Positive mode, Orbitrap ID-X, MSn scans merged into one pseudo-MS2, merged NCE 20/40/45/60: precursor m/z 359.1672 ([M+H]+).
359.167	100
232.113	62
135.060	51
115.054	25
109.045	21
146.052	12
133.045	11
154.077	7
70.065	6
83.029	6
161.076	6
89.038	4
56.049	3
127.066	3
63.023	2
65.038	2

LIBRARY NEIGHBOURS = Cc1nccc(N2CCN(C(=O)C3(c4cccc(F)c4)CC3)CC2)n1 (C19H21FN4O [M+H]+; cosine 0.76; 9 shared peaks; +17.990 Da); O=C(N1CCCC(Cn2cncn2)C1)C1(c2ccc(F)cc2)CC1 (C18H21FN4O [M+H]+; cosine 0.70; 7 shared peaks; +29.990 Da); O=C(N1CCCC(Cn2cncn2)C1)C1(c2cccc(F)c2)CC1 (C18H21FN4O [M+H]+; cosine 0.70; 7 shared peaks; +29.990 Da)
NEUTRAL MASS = 358.1605
FORMULA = C19H20F2N4O
DIAGNOSTIC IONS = 109.045 = fluorobenzyl
GROUPS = amide, benzene ring, piperazine, pyrimidine, aryl fluoride
SMILES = Cc1ncnc(N2CCN(C(=O)C3(c4ccc(F)cc4)CC3)CC2)c1F
